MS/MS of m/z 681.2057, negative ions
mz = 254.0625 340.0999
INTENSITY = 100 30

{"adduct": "[2M-H]-", "formula": "C19H16FNO4", "fragments": "254.0625 C15H9FNO2-", "smiles": "CC(C)(Oc1cc2c(cc1-c1cc(F)cc(C#N)c1)CCO2)C(=O)O", "instrument": "Bruker timsTOF Pro 2", "collision_energy": "stepped 20/40/60 eV", "ccs": "250.1"}
